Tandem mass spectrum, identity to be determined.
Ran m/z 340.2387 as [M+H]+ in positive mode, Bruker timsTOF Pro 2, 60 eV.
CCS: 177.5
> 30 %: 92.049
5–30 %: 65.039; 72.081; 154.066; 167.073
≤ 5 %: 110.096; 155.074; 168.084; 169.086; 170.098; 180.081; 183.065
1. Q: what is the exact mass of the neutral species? 339.2311
2. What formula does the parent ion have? C21H30N3O+
3. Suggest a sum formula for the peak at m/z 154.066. C11H8N+
4. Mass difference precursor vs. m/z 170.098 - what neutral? C9H18N2O
5. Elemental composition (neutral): C21H29N3O
6. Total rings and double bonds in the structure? 9
7. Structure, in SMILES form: CCN1CCCC(CNCc2ccccc2OCc2cccnc2)C1
